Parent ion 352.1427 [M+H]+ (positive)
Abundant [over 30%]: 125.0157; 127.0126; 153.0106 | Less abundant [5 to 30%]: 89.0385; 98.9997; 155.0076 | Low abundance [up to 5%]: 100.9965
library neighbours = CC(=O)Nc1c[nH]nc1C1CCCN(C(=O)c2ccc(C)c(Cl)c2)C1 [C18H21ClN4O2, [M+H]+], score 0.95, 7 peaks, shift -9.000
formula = C17H22ClN3O3
precursor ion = C17H23ClN3O3+
smiles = Cc1cc(Cl)ccc1C(=O)N1CCN(C2(C(N)=O)CCOC2)CC1
instrument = Bruker timsTOF Pro 2
collision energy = 60 eV
ccs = 186.6
